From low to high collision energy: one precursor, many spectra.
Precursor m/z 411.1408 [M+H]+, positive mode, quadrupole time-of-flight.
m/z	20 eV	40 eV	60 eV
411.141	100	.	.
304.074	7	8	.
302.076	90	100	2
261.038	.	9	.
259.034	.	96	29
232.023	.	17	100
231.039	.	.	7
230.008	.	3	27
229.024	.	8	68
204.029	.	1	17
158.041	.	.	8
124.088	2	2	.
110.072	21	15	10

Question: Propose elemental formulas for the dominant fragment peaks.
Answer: 302.076 C15H13FN3OS+, 259.034 C13H8FN2OS+, 230.008 C12H5FNOS+, 229.024 C12H6FN2S+
Question: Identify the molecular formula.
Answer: C20H19FN6OS
Question: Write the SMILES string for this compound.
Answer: c1(CN(C)Cc2nc3cc(-c4ccc(F)cc4)sc3c(=O)[nH]2)nnc2n1CCC2
